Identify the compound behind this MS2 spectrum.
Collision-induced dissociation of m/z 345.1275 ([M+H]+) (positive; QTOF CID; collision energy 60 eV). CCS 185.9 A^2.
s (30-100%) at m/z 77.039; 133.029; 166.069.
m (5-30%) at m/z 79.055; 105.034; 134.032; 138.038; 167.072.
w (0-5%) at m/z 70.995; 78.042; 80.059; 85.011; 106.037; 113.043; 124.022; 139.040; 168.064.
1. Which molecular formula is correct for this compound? C18H20N2O3S
2. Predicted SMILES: O=C(NCCc1nc2c(s1)CCCC2)c1ccc2c(c1)COCO2
